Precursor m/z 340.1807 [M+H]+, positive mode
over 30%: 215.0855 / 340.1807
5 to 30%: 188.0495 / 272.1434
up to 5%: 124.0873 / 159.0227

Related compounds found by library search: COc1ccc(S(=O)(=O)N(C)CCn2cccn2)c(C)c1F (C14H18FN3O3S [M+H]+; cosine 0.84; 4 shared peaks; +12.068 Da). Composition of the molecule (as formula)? C15H25N5O2S. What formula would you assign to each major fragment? 272.1434 C12H22N3O2S+; 215.0855 C9H15N2O2S+; 124.0873 C6H10N3+. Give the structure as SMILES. Cc1nn(CC(C)C)c(C)c1S(=O)(=O)N(C)CCn1cccn1. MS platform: Bruker timsTOF Pro 2. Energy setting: 20 eV. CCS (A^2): 179.6.
